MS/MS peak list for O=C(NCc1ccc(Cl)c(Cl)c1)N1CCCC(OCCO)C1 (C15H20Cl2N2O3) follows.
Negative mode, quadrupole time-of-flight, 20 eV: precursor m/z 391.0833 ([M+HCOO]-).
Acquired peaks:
199.967:157[C8H4Cl2NO-] 283.042:216[C13H13Cl2N2O-] 345.079:999[C15H19Cl2N2O3-]
CCS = 189.6
